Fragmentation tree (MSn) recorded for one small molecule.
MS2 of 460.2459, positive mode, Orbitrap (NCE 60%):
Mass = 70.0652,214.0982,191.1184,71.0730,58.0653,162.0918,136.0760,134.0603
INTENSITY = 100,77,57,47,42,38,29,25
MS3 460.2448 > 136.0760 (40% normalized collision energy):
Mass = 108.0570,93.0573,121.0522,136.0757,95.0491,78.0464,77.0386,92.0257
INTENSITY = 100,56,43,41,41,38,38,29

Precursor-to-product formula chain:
C25H30N7O2+ -(C17H20N6O)-> C8H10NO+
Adduct: [M+H]+
Formula: C25H29N7O2
Smiles: COc1cc(N2CCN(C)CC2)ccc1Nc1ncc2c(n1)N(C)c1ccccc1C(=O)N2C
Name: ERK5-IN-1
